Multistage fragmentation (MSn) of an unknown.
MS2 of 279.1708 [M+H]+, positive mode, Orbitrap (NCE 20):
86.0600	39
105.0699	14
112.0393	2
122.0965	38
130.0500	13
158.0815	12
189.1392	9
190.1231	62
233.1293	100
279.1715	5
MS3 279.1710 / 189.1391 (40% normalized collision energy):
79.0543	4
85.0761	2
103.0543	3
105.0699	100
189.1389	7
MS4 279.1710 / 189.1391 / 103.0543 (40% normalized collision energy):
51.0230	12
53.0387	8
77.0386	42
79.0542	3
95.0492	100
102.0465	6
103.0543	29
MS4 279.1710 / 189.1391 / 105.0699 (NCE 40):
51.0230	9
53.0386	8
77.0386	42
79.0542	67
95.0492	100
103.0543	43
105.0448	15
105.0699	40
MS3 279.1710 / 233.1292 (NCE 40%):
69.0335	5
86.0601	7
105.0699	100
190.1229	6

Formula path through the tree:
C15H23N2O3+, minus C3H6O3 gives C12H17N2+, minus C4H10N2 gives C8H7+
C15H23N2O3+, minus C3H6O3 gives C12H17N2+, minus C4H8N2 gives C8H9+
C15H23N2O3+, minus C2H6O gives C13H17N2O2+
Give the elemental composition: C15H22N2O3. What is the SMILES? CCOC(=O)NCCCC(=O)NCCc1ccccc1. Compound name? santacruzamate A.
